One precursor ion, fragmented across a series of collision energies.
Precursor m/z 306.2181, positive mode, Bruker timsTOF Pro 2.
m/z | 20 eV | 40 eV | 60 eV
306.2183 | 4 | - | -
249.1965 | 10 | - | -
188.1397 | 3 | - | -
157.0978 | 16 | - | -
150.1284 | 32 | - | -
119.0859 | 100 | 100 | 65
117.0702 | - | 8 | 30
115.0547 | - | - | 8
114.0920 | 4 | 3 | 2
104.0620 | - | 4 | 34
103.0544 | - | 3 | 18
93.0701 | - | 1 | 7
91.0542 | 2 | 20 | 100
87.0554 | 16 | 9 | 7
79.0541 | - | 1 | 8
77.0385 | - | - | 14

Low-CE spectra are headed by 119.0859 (C9H11+); high-CE spectra are headed by 91.0542 (C7H7+).
Which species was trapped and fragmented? [M+H]+. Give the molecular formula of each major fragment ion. 157.0978 C7H13N2O2+, 150.1284 C10H16N+, 119.0859 C9H11+, 117.0702 C9H9+, 104.0620 C8H8+, 103.0544 C8H7+, 91.0542 C7H7+, 87.0554 C3H7N2O+. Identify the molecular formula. C17H27N3O2. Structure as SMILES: CCc1ccc(CN(C)C(=O)NCCNC(=O)C(C)C)cc1. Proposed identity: N-[2-({[(4-ethylphenyl)methyl](methyl)carbamoyl}amino)ethyl]-2-methylpropanamide.
